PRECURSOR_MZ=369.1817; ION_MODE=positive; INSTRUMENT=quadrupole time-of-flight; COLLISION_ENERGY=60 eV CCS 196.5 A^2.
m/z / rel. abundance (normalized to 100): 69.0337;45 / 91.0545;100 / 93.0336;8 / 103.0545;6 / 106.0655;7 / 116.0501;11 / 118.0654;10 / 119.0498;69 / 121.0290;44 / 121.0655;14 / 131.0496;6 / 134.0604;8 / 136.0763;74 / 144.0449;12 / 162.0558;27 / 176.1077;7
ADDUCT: [M+H]+
FORMULA: C21H24N2O4
SMILES: CCOc1ccccc1C(=O)NC(C)c1ccc2c(c1)OC(CC)C(=O)N2
